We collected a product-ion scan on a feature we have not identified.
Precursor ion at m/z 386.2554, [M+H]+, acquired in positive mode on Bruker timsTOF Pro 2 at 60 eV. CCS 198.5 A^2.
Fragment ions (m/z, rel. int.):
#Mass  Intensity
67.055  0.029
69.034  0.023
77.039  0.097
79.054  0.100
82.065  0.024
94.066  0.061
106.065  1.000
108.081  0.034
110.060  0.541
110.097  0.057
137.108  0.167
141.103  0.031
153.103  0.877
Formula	C21H31N5O2
Smiles	Cc1ccc(CN(C)C(=O)NCC2CCN(Cc3nc(C)c(C)o3)CC2)nc1
